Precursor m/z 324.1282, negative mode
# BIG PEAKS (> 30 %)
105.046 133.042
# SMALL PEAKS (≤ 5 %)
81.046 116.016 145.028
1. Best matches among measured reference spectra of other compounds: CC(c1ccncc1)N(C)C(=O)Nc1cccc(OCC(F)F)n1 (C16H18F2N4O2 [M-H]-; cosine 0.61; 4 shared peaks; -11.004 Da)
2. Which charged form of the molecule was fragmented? [M-H]-
3. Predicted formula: C14H17F2N5O2
4. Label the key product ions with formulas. 105.046 C6H5N2-, 81.046 C4H5N2-
5. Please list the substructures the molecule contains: urea; pyridine; pyrazole
6. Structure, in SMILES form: C(=O)(Nc1cccc(OCC(F)F)n1)N(C)Cc1cnn(C)c1
7. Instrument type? Bruker timsTOF Pro 2
8. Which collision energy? 60 eV
9. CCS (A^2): 174.9
